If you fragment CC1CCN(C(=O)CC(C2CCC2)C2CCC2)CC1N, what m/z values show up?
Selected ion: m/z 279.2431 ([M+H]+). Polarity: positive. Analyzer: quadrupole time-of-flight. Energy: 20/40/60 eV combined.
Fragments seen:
up to 5%: 69.0701 [C5H9+] / 77.0387 [C6H5+] / 95.0857 [C7H11+] / 121.1013 [C9H13+] / 165.1280 [C11H17O+]. 5 to 30%: 67.0545 [C5H7+] / 79.0545 [C6H7+] / 262.2167 [C17H28NO+]. over 30%: 81.0701 [C6H9+] / 98.0968 [C6H12N+] / 115.1234 [C6H15N2+] / 279.2437 [C17H31N2O+].
